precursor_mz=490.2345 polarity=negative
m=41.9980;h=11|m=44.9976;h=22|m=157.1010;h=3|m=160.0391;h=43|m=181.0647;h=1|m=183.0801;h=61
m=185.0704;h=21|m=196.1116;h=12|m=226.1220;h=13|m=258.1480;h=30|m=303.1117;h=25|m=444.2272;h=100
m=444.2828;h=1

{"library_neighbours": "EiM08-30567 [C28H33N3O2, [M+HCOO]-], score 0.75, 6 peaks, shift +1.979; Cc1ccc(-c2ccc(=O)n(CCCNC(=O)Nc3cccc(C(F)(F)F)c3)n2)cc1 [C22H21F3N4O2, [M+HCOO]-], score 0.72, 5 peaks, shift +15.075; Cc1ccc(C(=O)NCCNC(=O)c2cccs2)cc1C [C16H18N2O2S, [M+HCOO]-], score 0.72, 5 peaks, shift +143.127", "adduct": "[M+HCOO]-", "neutral_mass": "445.2365", "candidate_formulas": "C19H32F5N3O3 (-0.2 ppm), C27H31N3O3 (-0.5 ppm), C20H37ClN5O2P (-2.3 ppm), C18H40ClN3O5S (-3.2 ppm); 55 CHNOPSFCl formulas within 5 ppm", "formula": "C27H31N3O3", "smiles": "COCCN1C(=O)c2ccccc2C(C(=O)NCCc2c[nH]c3ccccc23)C12CCCC2", "instrument": "Orbitrap ID-X", "collision_energy": "merged NCE 15/20/60"}
